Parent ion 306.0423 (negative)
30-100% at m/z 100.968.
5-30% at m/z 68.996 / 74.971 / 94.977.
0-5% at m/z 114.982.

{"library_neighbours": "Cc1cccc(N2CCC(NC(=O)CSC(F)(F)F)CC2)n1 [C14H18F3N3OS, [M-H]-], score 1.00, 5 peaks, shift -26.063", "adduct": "[M-H]-", "neutral_mass": "307.0490", "formula": "C12H12F3NO3S", "precursor_ion": "C12H11F3NO3S-", "rdbe": "6", "smiles": "O=C(CSC(F)(F)F)NCc1ccc2c(c1)OCCO2", "instrument": "Bruker timsTOF Pro 2", "collision_energy": "40 eV", "ccs": "168.8"}
